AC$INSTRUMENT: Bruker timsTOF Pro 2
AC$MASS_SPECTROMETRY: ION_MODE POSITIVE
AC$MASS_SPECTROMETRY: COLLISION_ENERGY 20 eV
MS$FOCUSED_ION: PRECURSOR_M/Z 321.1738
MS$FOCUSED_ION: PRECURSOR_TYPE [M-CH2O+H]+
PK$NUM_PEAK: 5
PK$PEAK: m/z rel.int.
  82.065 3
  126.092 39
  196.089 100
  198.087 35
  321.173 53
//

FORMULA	C17H26N4O2S
SMILES	Cc1nc(C(=O)N2CCC(NC(=O)NC3CCCCC3)CC2)cs1
